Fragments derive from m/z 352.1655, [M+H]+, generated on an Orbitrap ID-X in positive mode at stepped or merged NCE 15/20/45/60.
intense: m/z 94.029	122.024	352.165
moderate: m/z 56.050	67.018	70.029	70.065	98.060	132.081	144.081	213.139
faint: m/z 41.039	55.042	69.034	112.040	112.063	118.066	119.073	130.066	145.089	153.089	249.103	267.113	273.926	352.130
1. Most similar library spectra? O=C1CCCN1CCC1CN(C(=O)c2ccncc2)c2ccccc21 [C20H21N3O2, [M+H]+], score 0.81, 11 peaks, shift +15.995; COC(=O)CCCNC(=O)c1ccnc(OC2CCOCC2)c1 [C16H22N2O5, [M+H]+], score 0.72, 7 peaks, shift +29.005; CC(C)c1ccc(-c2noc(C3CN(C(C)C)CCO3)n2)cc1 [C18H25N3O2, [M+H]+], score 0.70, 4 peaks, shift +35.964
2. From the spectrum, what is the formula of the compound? C20H21N3O3
3. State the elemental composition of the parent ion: C20H22N3O3+
4. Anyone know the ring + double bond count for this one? 12
5. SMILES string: C1(CCN2CCCC2=O)CN(C(=O)c2cc[nH]c(=O)c2)c2ccccc21
